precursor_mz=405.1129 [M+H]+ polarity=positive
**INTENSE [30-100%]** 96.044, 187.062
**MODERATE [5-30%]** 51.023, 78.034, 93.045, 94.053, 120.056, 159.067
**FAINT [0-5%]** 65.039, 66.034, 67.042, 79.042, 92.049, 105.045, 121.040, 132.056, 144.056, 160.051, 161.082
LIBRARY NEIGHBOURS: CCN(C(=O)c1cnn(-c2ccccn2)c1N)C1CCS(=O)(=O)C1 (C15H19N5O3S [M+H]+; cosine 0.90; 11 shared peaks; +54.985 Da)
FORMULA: C20H16N6O2S
GROUPS: amide; benzene ring; pyridine; thiophene; pyrazole
SMILES: C(=O)(Nc1cccc(NC(=O)c2cnn(-c3ccccn3)c2N)c1)c1cccs1
INSTRUMENT: Orbitrap ID-X, MSn scans merged into one pseudo-MS2
COLLISION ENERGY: NCE 15/20/40/60 merged
